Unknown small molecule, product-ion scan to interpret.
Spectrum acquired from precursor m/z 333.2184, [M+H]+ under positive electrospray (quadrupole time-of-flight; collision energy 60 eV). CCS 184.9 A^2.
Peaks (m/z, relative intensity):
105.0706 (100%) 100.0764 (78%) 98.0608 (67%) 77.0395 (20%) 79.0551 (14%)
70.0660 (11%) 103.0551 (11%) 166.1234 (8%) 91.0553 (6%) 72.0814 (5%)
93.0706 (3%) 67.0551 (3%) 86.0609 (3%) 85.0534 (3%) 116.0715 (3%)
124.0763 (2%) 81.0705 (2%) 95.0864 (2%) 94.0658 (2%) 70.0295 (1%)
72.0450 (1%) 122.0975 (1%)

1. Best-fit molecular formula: C19H28N2O3
2. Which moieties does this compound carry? amide, alcohol, tertiary amine, benzene ring, morpholine
3. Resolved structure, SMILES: Cc1cccc(CNC(=O)CN2CCOCC2C2CCCC2O)c1
